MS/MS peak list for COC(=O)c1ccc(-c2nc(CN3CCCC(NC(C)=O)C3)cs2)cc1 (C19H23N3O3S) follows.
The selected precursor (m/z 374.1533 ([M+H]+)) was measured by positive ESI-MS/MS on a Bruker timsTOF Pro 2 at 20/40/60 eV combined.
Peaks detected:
70.9953 | 0.23
84.0812 | 0.06
126.0922 | 0.07
162.0557 | 0.21
232.0434 | 0.89
234.0422 | 0.06
315.1168 | 0.17
374.1545 | 1.00
Ion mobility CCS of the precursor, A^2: 194.9
